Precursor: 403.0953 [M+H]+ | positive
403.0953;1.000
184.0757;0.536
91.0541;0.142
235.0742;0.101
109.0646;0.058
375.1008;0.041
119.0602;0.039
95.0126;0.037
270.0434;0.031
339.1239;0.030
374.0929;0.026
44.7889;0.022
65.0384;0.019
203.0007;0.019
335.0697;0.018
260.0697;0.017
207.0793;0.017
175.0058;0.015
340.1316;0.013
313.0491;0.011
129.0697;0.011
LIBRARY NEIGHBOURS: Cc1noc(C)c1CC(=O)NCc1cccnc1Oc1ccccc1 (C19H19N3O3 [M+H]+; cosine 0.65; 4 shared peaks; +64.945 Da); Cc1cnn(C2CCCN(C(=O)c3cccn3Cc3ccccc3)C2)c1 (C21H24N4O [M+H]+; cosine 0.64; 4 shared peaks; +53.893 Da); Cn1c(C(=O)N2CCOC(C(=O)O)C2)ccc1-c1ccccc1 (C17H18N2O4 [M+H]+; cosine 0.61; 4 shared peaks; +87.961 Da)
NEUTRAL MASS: 402.0884
CANDIDATE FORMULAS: C22H15ClN4O2 (-0.8 ppm), C14H18F4N2O5S (+1.9 ppm), C15H15ClN10S (-2.5 ppm), C10H18F4N2O10 (-4.3 ppm); 110 CHNOPSFCl formulas within 5 ppm
FORMULA: C22H15ClN4O2
PRECURSOR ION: C22H16ClN4O2+
NEUTRAL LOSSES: CO (carbon monoxide) to 375.1008
RDBE: 17
GROUPS: benzene ring, furan, pyrazole, pyrimidine, aryl chloride
SMILES: c1(C)cccc(-n2c(-c3ccco3)nc3c(cnn3-c3ccccc3Cl)c2=O)c1
NAME: 1-(2-chlorophenyl)-6-(2-furyl)-5-(3-methylphenyl)-1,5-dihydro-4H-pyrazolo[3,4-d]pyrimidin-4-one
INSTRUMENT: Orbitrap ID-X
COLLISION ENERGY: stepped or merged NCE 20/45/60
